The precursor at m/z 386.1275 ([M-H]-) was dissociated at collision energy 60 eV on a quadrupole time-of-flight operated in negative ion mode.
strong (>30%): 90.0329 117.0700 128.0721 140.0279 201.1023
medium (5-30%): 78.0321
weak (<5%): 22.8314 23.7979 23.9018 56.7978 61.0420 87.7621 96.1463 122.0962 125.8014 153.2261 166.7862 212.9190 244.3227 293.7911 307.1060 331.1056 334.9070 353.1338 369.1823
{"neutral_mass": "387.1350", "candidate_formulas": "C15H27F2NO4S2 (-0.5 ppm), C20H22ClN3O3 (-0.5 ppm), C8H22ClF4N9S (+1.1 ppm), C12H19FN9O3P (+3.9 ppm); 109 CHNOPSFCl formulas within 10 ppm", "formula": "C20H22ClN3O3", "rdbe": "11", "smiles": "Cc1ccc(-n2ncc(C(=O)N3CCC(C(=O)O)CC3)c2C2CC2)cc1Cl"}
